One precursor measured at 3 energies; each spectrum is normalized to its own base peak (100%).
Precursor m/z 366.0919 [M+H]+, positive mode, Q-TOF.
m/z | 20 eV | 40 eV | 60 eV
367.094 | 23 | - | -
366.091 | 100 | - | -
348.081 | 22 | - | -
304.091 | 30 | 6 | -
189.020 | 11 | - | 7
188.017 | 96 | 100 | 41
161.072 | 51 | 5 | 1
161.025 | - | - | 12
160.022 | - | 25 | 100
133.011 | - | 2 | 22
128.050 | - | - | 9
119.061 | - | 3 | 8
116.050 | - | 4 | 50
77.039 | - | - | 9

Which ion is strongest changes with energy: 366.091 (C19H16N3O3S+) at the low end, 160.022 (C9H6NS+) at the high end.
Q: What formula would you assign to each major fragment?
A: 348.081 C19H14N3O2S+, 304.091 C18H14N3S+, 188.017 C10H6NOS+, 161.072 C9H9N2O+, 160.022 C9H6NS+, 116.050 C8H6N+
Q: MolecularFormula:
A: C19H15N3O3S
Q: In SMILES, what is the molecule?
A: O=C(Nc1ccccc1N1CCOC1=O)c1csc(-c2ccccc2)n1
Q: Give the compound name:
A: N-[2-(2-oxo-1,3-oxazolidin-3-yl)phenyl]-2-phenyl-1,3-thiazole-4-carboxamide
